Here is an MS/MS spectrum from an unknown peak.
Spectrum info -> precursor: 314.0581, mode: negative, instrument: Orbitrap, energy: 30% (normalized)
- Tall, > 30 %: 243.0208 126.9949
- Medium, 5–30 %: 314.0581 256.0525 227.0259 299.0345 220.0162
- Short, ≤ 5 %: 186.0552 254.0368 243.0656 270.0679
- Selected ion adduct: [M-H]-
- Proposed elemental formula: C17H14ClNO3
- Structural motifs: lactam; benzene ring; aryl chloride
- Putative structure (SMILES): CN1CC(O)=C(c2ccccc2Oc2ccc(Cl)cc2)C1=O
